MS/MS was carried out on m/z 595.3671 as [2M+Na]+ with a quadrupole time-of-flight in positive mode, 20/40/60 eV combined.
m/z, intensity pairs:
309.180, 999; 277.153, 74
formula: C14H26N2O4
precursor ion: C28H52N4NaO8+
fragments: 309.180 C14H26N2NaO4+, 277.153 C13H22N2NaO3+
rdbe: 3
groups: carboxylic acid; methoxy; urea; pyrrolidine
smiles: CCC(CC)(CNC(=O)N1CCC(C)(C(=O)O)C1)OC
name: 1-[(2-ethyl-2-methoxybutyl)carbamoyl]-3-methylpyrrolidine-3-carboxylic acid
